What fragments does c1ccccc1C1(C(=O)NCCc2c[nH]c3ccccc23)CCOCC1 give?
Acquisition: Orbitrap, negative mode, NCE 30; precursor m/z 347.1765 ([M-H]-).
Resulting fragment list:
Minor [below 5%] at m/z 145.0648 [C10H9O-]	115.0544 [C9H7-].
Moderate [5-30%] at m/z 185.0705 [C11H9N2O-]	161.0957 [C11H13O-]	159.0802 [C11H11O-].
Major [above 30% of base peak] at m/z 347.1742 [C22H23N2O2-]	41.9979 [CNO-].
